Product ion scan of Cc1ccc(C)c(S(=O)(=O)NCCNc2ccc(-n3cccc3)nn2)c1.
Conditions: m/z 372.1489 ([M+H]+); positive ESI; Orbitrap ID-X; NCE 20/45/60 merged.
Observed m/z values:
	67.0413 -> 4.7
	79.0539 -> 8.4
	80.0491 -> 5.5
	91.0413 -> 4.1
	103.0538 -> 5.0
	105.0696 -> 41.9
	107.0601 -> 4.5
	108.0679 -> 5.9
	123.0802 -> 11.4
	131.0600 -> 4.6
	133.0758 -> 6.0
	144.0553 -> 11.1
	146.0710 -> 5.0
	160.0741 -> 14.9
	160.0871 -> 5.1
	161.0820 -> 13.8
	173.0820 -> 21.0
	174.0900 -> 12.4
	187.0977 -> 61.2
	372.1484 -> 100.0
